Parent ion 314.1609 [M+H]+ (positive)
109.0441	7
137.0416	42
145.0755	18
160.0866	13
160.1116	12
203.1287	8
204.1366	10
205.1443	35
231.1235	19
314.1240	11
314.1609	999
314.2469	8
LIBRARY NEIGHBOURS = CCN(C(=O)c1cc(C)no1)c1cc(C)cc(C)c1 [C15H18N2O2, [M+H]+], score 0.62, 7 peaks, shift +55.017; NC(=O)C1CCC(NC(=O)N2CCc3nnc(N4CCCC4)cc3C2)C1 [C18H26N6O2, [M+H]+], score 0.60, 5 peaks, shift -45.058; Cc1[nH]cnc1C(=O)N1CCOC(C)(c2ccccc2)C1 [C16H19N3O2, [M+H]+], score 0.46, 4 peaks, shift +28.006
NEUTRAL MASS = 313.1539
FORMULA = C16H19N5O2
FRAGMENTS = 205.1443 C11H17N4+
GROUPS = amide, pyrrolidine
SMILES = Cc1ccc(N2CC3CN(C(=O)c4cc(C)on4)CC3C2)nn1
INSTRUMENT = Orbitrap ID-X
COLLISION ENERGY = NCE 20%
